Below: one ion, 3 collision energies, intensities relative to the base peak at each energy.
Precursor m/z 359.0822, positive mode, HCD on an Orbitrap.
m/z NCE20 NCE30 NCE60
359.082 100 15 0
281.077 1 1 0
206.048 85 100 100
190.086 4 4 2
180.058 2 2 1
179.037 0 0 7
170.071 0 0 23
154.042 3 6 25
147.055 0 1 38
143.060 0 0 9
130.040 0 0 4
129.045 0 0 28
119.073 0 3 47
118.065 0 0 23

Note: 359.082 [C18H17Cl2N4+] is the top peak at low CE, replaced by 206.048 [C10H9ClN3+] once the energy is high.
Q: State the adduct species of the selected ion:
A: [M+H]+
Q: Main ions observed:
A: 206.048 C10H9ClN3+; 170.071 C10H8N3+; 154.042 C8H9ClN+; 129.045 C8H5N2+; 119.073 C8H9N+; 118.065 C8H8N+
Q: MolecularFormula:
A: C18H16Cl2N4
Q: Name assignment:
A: 2-chloro-3-[4-(4-chlorophenyl)-1-piperazinyl]quinoxaline
Q: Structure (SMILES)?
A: Clc1ccc(N2CCN(c3nc4ccccc4nc3Cl)CC2)cc1
